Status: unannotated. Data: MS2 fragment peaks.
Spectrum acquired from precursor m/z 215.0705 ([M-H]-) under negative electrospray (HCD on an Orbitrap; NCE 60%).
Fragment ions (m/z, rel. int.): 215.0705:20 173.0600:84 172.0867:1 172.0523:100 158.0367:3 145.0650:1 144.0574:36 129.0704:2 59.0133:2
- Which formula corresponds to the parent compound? C13H12O3
- Anyone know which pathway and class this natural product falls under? Polyketides; Naphthalenes
- In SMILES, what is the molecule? CC(=O)c1c(C)cc2cccc(O)c2c1O
- What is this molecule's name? Nepodin
